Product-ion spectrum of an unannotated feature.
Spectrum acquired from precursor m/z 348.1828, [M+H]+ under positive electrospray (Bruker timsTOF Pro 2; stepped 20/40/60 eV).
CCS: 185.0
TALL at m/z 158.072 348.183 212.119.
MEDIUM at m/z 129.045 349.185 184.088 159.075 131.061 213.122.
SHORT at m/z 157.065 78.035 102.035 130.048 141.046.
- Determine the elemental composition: C20H21N5O
- Tentative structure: CN(C(=O)c1ccccn1)C1CCN(c2ncnc3ccccc23)CC1
